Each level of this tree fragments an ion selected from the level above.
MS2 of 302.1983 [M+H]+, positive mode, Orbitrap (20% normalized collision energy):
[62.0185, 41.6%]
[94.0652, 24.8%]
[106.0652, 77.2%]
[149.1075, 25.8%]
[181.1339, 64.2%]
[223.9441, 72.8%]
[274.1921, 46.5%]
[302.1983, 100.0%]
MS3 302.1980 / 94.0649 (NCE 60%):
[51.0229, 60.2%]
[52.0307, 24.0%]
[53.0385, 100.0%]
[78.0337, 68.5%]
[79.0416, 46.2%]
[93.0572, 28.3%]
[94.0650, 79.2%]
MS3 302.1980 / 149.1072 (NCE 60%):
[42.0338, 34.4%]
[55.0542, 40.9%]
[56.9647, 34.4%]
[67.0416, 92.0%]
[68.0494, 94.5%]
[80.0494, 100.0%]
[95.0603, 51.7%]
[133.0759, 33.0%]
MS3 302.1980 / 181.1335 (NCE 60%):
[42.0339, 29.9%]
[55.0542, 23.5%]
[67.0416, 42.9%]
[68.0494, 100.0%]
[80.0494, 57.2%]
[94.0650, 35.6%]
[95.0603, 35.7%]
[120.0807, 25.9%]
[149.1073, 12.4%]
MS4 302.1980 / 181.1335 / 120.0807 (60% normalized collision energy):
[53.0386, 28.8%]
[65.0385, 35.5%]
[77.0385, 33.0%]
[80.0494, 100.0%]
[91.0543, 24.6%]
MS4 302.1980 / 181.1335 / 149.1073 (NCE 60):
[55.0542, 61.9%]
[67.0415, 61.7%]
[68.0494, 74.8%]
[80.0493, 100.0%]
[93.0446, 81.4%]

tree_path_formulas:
C16H24N5O+, minus C10H16N4O gives C6H8N+
Formula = C16H23N5O
Smiles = COC1CCN(Cc2cn(CCc3ccccn3)nn2)CC1
